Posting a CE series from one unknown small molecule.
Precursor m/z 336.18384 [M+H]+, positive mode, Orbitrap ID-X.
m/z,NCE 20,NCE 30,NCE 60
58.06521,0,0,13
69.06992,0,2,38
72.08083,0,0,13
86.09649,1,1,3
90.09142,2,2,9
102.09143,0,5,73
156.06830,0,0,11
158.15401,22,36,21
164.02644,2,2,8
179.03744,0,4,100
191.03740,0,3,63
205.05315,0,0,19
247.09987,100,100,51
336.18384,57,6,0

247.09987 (C14H16ClN2+) is most intense at low collision energy but is overtaken by 179.03744 (C9H8ClN2+) at high collision energy.
Write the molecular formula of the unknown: C18H26ClN3O. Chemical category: Quinolines and derivatives / Aminoquinolines and derivatives. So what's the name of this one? Hydroxychloroquine. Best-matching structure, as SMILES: CCN(CCO)CCCC(C)Nc1ccnc2cc(Cl)ccc12.
